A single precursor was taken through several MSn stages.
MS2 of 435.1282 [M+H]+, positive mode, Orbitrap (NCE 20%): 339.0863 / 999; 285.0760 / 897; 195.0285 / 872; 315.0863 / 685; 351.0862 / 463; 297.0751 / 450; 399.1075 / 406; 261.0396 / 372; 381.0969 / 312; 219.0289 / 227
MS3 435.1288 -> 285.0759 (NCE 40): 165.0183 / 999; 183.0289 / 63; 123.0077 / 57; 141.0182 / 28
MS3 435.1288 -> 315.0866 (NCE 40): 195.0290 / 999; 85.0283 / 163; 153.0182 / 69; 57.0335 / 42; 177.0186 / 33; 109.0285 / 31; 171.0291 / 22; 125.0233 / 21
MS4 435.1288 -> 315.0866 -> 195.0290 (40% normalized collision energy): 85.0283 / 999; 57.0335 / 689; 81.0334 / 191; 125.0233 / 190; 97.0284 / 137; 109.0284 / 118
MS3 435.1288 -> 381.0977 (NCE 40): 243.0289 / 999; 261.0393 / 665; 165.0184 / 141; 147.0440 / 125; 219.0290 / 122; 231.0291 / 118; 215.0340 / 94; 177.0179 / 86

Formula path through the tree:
C21H23O10+ -(C5H10O5)-> C16H13O5+
C21H23O10+ -(C4H8O4)-> C17H15O6+ -(C8H8O)-> C9H7O5+
C21H23O10+ -(H6O3)-> C21H17O7+
- So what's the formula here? C21H22O10
- Class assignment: Flavonoid glycosides
- Deduced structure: O=C1CC(c2ccc(O)cc2)Oc2cc(O)c(C3OC(CO)C(O)C(O)C3O)c(O)c21
- Compound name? Naringenin-6-C-glucoside
